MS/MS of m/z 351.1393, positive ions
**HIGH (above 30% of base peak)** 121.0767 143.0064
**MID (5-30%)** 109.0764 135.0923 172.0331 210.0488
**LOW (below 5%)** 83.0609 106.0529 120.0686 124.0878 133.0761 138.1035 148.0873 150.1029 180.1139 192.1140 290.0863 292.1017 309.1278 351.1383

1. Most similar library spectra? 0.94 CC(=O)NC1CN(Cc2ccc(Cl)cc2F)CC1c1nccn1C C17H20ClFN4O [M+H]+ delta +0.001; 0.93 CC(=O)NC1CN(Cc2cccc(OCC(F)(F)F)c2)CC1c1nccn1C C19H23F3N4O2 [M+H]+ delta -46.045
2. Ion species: [M+H]+
3. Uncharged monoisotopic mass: 350.1310
4. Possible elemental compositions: C15H19FN6OS (-1.4 ppm), C17H20ClFN4O (+3.0 ppm), C18H15FN6O (+8.2 ppm), C10H25F2N4O3PS (-9.4 ppm); 81 CHNOPSFCl formulas within 10 ppm
5. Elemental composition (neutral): C17H20ClFN4O
6. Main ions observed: 210.0488 C11H10ClFN+, 180.1139 C9H14N3O+, 172.0331 C8H8ClFN+, 143.0064 C7H5ClF+, 109.0764 C6H9N2+
7. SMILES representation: CC(=O)NC1CN(Cc2cc(F)ccc2Cl)CC1c1nccn1C
8. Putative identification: N-[(3S,4R)-1-[(2-chloro-5-fluorophenyl)methyl]-4-(1-methyl-1H-imidazol-2-yl)pyrrolidin-3-yl]acetamide
9. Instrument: Bruker timsTOF Pro 2
10. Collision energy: 40 eV
11. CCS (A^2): 176.4
